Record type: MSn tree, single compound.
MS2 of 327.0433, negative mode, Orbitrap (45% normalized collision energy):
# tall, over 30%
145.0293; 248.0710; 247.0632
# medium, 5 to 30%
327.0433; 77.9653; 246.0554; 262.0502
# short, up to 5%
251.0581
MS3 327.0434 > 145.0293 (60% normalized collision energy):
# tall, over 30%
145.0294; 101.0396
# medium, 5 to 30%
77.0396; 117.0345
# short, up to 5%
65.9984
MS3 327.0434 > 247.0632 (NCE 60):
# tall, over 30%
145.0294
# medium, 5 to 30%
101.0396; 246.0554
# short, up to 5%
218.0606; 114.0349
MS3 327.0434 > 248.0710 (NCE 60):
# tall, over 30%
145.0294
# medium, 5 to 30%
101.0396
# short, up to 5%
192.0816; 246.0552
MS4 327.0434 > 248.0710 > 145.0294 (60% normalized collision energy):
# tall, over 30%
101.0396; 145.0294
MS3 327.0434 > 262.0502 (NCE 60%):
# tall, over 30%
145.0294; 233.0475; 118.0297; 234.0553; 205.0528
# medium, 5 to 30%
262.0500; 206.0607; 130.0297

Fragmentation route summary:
C16H11N2O4S- -(H2NO2S)-> C16H9NO2-
C16H11N2O4S- -(HNO2S)-> C16H10NO2-
Ion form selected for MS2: [M-H]-. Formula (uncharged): C16H12N2O4S. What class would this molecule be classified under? Benzenoids > Naphthalenes > Naphthoquinones. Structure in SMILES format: NS(=O)(=O)c1ccc(NC2=CC(=O)c3ccccc3C2=O)cc1.
